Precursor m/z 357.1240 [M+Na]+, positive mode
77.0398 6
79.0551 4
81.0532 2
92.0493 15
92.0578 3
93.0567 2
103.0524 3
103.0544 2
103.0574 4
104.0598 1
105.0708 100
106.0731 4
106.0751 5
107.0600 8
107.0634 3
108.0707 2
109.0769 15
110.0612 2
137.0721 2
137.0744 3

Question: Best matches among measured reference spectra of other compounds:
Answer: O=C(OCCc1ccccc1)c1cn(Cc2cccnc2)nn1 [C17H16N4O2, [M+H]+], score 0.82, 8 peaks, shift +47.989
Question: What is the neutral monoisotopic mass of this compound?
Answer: 334.1351
Question: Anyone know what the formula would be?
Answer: C17H22N2O3S
Question: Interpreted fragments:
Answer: 109.0769 C6H9N2+, 107.0600 C6H7N2+, 105.0708 C8H9+, 92.0493 C6H6N+, 79.0551 C6H7+, 77.0398 C6H5+
Question: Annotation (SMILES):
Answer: CCS(=O)(=O)Nc1ccc(NC(C)c2ccccc2)cc1OC
Question: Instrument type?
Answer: Bruker timsTOF Pro 2
Question: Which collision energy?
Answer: 60 eV
Question: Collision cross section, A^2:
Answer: 257.9
